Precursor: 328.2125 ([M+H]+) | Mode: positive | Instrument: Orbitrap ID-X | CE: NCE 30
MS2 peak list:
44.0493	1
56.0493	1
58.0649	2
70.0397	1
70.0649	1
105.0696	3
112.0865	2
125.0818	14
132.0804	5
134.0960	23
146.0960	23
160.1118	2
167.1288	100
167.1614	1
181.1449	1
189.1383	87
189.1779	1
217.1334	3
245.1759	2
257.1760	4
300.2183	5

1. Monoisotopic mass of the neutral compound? 327.2059
2. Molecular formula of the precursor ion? C18H26N5O+
3. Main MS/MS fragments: 189.1383 C12H17N2+, 167.1288 C8H15N4+, 146.0960 C10H12N+, 134.0960 C9H12N+, 125.0818 C5H9N4+
4. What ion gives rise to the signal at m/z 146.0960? C10H12N+
5. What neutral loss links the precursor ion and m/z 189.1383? C6H9N3O
6. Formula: C18H25N5O
7. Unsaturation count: 9
8. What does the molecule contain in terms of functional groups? lactam, tertiary amine, benzene ring
9. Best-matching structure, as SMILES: CC(C)n1ncnc1CN1CCCNC(=O)C1Cc1ccccc1
